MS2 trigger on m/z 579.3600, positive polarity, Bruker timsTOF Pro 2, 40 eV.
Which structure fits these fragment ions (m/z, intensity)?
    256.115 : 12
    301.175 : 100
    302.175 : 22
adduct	[2M+Na]+
neutral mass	278.1855
precursor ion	C26H44N12NaO2+
fragments	301.175 C13H22N6NaO+, 256.115 C11H15N5NaO+
formula	C13H22N6O
rdbe	6
groups	urea, piperidine
smiles	C(=O)(NC1CCCN(c2nnc(C)c(C)n2)C1)N(C)C
